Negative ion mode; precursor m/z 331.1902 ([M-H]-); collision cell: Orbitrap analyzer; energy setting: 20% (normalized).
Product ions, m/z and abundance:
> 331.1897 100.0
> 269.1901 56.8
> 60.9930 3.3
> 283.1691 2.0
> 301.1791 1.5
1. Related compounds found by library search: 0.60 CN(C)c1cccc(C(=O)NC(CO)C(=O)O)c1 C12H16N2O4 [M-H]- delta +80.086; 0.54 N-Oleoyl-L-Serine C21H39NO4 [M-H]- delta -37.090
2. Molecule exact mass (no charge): 332.1988
3. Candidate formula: C20H28O4
4. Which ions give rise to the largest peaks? 269.1901 C19H25O-
5. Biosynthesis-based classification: Terpenoids; Diterpenoids; Pimarane and Isopimarane diterpenoids
6. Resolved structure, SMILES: C=CC1(C)C=C2C(=O)CC3C(C)(C)CCCC3(C(=O)O)C2(O)CC1
7. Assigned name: sphaeropsidin C
8. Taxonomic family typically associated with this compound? Botryosphaeriaceae
